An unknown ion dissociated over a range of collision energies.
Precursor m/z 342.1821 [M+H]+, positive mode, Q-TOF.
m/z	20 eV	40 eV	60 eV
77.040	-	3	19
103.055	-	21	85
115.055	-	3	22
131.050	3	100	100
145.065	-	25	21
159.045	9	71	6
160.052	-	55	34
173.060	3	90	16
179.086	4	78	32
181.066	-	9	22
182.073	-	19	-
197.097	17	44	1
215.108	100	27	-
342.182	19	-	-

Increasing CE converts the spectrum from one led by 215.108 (C14H15O2+) to one led by 131.050 (C9H7O+).
- Molecular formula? C19H23N3O3
- Any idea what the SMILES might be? Cc1noc(CCNC(=O)C2CC23CC(C)(C)Oc2ccccc23)n1
